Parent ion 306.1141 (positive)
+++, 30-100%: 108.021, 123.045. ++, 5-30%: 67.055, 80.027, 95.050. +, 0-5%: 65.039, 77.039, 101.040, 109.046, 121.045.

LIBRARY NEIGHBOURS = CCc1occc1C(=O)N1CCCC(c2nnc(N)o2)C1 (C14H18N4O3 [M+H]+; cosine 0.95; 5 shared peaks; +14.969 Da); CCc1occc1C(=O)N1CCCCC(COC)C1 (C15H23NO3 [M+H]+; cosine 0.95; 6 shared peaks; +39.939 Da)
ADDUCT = [M+H]+
NEUTRAL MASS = 305.1063
FORMULA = C16H16FNO4
SMILES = CCc1occc1C(=O)NCC(C(=O)O)c1ccc(F)cc1
NAME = 3-[(2-ethylfuran-3-yl)formamido]-2-(4-fluorophenyl)propanoic acid
INSTRUMENT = Bruker timsTOF Pro 2
COLLISION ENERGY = 60 eV
CCS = 168.3
